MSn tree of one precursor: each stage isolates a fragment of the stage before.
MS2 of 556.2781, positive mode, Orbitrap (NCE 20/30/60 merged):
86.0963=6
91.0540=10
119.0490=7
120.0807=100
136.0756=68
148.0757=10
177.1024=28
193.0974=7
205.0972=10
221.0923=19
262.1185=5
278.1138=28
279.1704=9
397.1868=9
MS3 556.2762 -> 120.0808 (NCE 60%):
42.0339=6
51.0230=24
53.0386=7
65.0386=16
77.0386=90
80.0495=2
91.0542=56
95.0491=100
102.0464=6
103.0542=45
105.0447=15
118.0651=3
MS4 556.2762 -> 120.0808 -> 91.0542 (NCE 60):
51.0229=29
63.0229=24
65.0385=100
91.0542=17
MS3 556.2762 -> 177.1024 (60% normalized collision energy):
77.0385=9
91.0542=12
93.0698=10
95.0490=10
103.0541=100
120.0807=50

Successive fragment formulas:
C28H38N5O7+ -(C20H28N4O7)-> C8H10N+ -(CH3N)-> C7H7+
C28H38N5O7+ -(C18H25N3O6)-> C10H13N2O+
{"adduct": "[M+H]+", "formula": "C28H37N5O7", "class": "Organic acids and derivatives > Carboxylic acids and derivatives > Amino acids, peptides, and analogues", "smiles": "CC(C)CC(NC(=O)C(Cc1ccccc1)NC(=O)CNC(=O)CNC(=O)C(N)Cc1ccc(O)cc1)C(=O)O", "name": "Leu-enkephalin"}
